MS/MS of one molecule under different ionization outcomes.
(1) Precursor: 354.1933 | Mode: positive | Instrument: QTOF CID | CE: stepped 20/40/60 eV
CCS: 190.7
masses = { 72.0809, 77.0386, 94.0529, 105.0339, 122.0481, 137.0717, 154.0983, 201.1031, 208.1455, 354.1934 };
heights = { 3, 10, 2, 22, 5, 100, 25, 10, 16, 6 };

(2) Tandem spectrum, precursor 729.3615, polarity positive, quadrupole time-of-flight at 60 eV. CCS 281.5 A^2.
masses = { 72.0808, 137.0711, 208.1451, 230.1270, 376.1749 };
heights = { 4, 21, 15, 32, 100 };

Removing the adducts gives 353.1860 from 354.1933 as [M+H]+, 353.1861 from 729.3615 as [2M+Na]+.
FORMULA: C19H23N5O2
FRAGMENTS: from the [M+H]+ precursor, 105.0339 C7H5O+, 77.0386 C6H5+
SMILES: CCC(C)(NC(=O)c1ccccc1)c1noc(-c2cc(C(C)C)[nH]n2)n1
NAME: N-(2-{5-[5-(propan-2-yl)-1H-pyrazol-3-yl]-1,2,4-oxadiazol-3-yl}butan-2-yl)benzamide
